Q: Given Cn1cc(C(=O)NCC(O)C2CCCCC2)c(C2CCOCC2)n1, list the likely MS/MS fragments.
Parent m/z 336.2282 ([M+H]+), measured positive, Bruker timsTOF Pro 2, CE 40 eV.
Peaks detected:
<masses>106.0658 121.0771 137.1081 147.0923 149.0717 165.1030 175.0875 193.0982</masses>
<heights>19 12 23 100 35 45 29 25</heights>
<ann>"C7H8N+" "C7H9N2+" "C8H13N2+" "C9H11N2+" "C8H9N2O+" "C9H13N2O+" "C10H11N2O+" "C10H13N2O2+"</ann>
CCS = 184.6
